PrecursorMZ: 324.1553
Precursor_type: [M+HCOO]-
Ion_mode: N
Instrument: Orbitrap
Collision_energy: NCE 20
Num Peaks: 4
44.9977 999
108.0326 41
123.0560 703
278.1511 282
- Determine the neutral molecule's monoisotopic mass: 279.1583
- Identify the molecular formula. C14H21N3O3
- Determine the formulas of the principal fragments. 278.1511 C14H20N3O3-; 123.0560 C6H7N2O-; 108.0326 C5H4N2O-
- Characteristic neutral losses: CH2O2 (formic acid from the adduct) to 278.1511
- Structure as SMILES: O=C(Nc1cccnc1OC)NC1(CC)CCOCC1
